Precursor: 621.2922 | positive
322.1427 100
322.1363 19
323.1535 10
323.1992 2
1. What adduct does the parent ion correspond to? [2M+Na]+
2. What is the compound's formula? C18H21NO3
3. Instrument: Bruker timsTOF Pro 2
4. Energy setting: 20/40 eV combined
5. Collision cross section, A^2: 259.7
